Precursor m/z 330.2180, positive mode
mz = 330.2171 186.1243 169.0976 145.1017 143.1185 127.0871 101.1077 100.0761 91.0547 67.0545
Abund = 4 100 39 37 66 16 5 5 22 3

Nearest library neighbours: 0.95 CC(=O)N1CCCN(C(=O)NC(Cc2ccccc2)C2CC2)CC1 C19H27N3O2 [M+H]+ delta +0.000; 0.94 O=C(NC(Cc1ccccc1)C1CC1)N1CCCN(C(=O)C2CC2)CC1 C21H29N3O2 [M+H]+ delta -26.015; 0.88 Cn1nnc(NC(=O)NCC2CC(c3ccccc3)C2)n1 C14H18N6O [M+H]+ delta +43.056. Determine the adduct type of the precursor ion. [M+H]+. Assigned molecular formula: C19H27N3O2. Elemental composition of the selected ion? C19H28N3O2+. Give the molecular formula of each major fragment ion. 186.1243 C8H16N3O2+, 169.0976 C8H13N2O2+, 145.1017 C11H13+, 143.1185 C7H15N2O+, 127.0871 C6H11N2O+, 101.1077 C5H13N2+, 100.0761 C5H10NO+, 91.0547 C7H7+. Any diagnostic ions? 91.0547 = benzyl/tropylium. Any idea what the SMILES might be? C=CCCC(NC(=O)N1CCCN(C(C)=O)CC1)c1ccccc1. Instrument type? Bruker timsTOF Pro 2. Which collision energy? 20 eV. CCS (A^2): 174.9.
